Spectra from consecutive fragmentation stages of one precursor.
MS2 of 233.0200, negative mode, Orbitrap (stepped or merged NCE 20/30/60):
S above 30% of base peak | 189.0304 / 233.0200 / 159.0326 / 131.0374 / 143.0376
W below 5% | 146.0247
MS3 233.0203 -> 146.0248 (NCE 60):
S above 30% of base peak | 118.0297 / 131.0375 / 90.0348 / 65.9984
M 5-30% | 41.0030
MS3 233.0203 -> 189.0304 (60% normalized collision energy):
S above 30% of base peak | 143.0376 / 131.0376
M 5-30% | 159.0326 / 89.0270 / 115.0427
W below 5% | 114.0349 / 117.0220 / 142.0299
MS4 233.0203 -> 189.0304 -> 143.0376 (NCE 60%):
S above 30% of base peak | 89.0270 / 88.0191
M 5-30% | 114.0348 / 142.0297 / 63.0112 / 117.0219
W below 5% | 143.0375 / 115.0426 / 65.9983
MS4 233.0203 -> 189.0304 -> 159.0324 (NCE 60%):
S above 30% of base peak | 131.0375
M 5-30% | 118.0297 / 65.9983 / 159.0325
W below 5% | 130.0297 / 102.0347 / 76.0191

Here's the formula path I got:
C10H5N2O5- -(CO2)-> C9H5N2O3- -(NO2)-> C9H5NO-
C10H5N2O5- -(CO2)-> C9H5N2O3- -(NO)-> C9H5NO2-
{"adduct": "[M-H]-", "formula": "C10H6N2O5", "smiles": "O=C(O)c1c[nH]c2c([N+](=O)[O-])cccc2c1=O"}
